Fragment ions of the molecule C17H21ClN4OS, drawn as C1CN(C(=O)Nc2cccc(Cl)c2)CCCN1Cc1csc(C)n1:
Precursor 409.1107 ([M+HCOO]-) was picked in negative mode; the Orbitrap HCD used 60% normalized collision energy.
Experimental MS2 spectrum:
169.0810 Th / 100 (C8H13N2S-), 126.0119 Th / 100 (C6H5ClN-), 44.9980 Th / 92, 151.9914 Th / 67 (C7H3ClNO-), 98.0071 Th / 63 (C4H4NS-)
56.9803 Th / 51, 210.1076 Th / 48 (C10H16N3S-), 74.0070 Th / 32, 41.9984 Th / 20 (CNO-), 95.0616 Th / 20 (C5H7N2-)
69.9881 Th / 18, 110.0072 Th / 13 (C5H4NS-), 116.0143 Th / 13 (C7H2NO-), 70.9961 Th / 11, 73.0119 Th / 10
167.0657 Th / 10 (C8H11N2S-)
